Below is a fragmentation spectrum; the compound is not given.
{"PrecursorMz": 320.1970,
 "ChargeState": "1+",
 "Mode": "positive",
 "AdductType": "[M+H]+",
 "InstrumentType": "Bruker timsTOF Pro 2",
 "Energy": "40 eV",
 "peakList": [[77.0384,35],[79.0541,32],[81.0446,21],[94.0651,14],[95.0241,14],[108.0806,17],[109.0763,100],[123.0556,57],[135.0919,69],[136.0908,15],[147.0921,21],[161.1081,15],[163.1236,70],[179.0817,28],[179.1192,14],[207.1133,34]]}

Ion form [M+H]+; neutral M computed as 320.1970 - 1.0073 = 319.1897.
Entry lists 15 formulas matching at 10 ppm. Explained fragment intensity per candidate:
C17H25N3O3 +0.4 ppm, 97%
C10H25N9OS -1.7 ppm, 93%
C10H22FN9O2 +5.2 ppm, 88%
C13H21N9O +8.8 ppm, 97%
The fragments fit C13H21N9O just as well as C17H25N3O3, but the true formula is C17H25N3O3 (+0.4 ppm, RDBE 7).
Fragment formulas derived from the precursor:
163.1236 C10H15N2+, loss of C7H11NO3
135.0919 C8H11N2+, loss of C9H15NO3
123.0556 C6H7N2O+, loss of C11H19NO2
109.0763 C6H9N2+, loss of C11H17NO3
77.0384 C6H5+, loss of C11H21N3O3
Note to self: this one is CCn1cc(C2OCCCC2C(=O)N2CC(O)(C3CC3)C2)cn1, C17H25N3O3.
